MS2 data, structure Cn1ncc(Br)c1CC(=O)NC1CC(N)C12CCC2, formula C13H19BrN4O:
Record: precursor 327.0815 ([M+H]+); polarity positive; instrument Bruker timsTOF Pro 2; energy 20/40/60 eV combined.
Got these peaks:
strong (>30%): 110.0969 [C7H12N+] 172.9716 [C5H6BrN2+] 327.0824 [C13H20BrN4O+]
medium (5-30%): 77.0393 [C6H5+] 82.0657 [C5H8N+] 91.0549 [C7H7+] 93.0704 [C7H9+] 200.9662 [C6H6BrN2O+] 310.0558 [C13H17BrN3O+]
weak (<5%): 95.0604 [C5H7N2+] 108.0812 [C7H10N+] 122.0478 [C6H6N2O+]
